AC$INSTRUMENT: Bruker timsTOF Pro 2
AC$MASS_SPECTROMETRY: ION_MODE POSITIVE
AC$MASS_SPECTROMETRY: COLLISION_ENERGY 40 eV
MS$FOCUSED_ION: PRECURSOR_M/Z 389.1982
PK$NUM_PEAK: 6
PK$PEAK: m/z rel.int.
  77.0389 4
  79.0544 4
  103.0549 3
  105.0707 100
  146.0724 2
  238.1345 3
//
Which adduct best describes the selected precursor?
[M+H]+
Give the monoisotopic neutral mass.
388.1899
What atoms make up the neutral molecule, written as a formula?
C23H24N4O2
Determine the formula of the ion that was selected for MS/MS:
C23H25N4O2+
Annotated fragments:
105.0707 C8H9+; 79.0544 C6H7+; 77.0389 C6H5+
Class-specific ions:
77.0389 = phenyl
Anyone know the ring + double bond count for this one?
14
List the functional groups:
amide, benzene ring, imidazole
Proposed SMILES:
n1(Cc2ccccc2C)c(NC(=O)CCc2c(C)noc2C)nc2ccccc21
